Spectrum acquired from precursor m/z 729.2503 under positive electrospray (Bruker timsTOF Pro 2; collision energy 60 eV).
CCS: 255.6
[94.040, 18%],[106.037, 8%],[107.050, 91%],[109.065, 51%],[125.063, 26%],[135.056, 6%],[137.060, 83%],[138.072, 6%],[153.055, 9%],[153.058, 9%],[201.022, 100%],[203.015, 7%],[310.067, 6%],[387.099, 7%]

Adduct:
[2M+H]+
MolecularFormula:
C16H20N4O4S
Can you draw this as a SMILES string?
CC(C)(C)n1cc(C#N)c(NS(=O)(=O)c2cc(OC)ccc2OC)n1
